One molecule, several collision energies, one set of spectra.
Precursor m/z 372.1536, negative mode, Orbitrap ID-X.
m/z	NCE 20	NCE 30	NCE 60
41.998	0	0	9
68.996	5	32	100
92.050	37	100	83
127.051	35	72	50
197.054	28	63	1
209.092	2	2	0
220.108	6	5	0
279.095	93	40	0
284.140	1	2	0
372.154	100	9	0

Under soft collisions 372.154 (C17H21F3N3O3-) leads; under hard collisions 68.996 (CF3-) leads.
{"adduct": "[M-H]-", "formula": "C17H22F3N3O3", "smiles": "CC(C)(NC(=O)C(F)(F)F)C(=O)N1CCC(O)(Cc2ccccn2)CC1"}
